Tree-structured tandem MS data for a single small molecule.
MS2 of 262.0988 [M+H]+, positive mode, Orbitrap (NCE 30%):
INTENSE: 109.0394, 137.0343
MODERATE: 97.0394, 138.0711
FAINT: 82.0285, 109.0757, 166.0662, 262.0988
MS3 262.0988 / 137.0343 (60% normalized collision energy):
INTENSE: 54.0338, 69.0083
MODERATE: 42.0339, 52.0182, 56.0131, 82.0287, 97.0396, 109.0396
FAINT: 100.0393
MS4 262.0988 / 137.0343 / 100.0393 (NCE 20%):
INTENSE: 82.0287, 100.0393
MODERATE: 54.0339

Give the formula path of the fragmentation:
C13H13FN3O2+, minus C7H8FN gives C6H5N2O2+
Q: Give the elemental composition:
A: C13H12FN3O2
Q: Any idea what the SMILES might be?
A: Cc1cc(NC(=O)Cn2cccnc2=O)ccc1F
